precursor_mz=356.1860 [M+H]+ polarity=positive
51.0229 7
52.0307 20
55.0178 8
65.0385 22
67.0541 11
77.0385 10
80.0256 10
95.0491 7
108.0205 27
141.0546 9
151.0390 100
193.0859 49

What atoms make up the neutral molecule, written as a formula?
C21H25NO4
What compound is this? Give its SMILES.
CCCOc1ccc(C(=O)NCC2OCCc3ccccc32)cc1OC
Known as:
N-(3,4-dihydro-1H-isochromen-1-ylmethyl)-3-methoxy-4-propoxybenzamide
Instrument:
Orbitrap ID-X, MSn scans merged into one pseudo-MS2
Energy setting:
merged NCE 20/30/40/60
